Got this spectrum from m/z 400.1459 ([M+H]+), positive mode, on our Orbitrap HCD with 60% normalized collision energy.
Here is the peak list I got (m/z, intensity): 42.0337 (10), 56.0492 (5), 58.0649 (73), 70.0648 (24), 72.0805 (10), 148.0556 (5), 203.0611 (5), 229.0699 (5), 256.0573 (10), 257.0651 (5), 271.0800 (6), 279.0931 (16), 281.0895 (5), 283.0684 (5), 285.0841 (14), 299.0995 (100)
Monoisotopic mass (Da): 399.1394. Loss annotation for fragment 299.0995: C4H7NO2. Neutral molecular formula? C21H19F2N3O3. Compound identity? Difloxacin. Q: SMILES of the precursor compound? CN1CCN(c2cc3c(cc2F)c(=O)c(C(=O)O)cn3-c2ccc(F)cc2)CC1.
